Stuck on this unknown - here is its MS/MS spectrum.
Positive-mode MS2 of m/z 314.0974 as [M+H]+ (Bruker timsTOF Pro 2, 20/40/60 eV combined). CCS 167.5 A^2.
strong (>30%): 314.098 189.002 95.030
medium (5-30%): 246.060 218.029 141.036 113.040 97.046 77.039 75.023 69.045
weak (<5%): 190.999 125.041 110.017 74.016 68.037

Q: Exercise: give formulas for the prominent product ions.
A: 218.029 C8H9FNO3S+; 189.002 C7H6FO3S+; 97.046 C6H6F+; 95.030 C6H4F+; 77.039 C6H5+
Q: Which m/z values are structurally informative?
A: 77.039 = phenyl
Q: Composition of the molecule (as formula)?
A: C13H16FN3O3S
Q: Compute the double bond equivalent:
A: 7
Q: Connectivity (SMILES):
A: S(=O)(=O)(NCCCn1ccnc1)c1cc(F)ccc1OC
